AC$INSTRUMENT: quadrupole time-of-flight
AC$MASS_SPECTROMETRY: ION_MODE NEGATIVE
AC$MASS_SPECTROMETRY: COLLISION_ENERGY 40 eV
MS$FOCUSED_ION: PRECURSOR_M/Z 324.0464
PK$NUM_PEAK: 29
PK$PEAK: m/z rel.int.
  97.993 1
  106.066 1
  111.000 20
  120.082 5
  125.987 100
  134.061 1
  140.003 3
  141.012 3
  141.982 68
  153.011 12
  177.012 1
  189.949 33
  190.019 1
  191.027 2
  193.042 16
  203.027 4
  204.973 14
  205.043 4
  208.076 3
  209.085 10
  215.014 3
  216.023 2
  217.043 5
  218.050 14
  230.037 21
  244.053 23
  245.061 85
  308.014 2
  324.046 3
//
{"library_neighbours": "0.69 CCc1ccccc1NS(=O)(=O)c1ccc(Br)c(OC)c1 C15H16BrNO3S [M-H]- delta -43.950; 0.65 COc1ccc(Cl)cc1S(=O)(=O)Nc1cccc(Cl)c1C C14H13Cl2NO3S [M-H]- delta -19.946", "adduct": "[M-H]-", "formula": "C15H16ClNO3S", "precursor_ion": "C15H15ClNO3S-", "fragments": "204.973 C7H6ClO3S-, 189.949 C6H3ClO3S-, 125.987 C6H3ClO-, 120.082 C8H10N-, 111.000 C6H4Cl-", "groups": "methoxy; aniline nitrogen; sulfonamide; benzene ring; aryl chloride", "name": "4-chloro-N-(2,4-dimethylphenyl)-3-methoxybenzene-1-sulfonamide", "smiles": "COc1cc(S(=O)(=O)Nc2ccc(C)cc2C)ccc1Cl"}
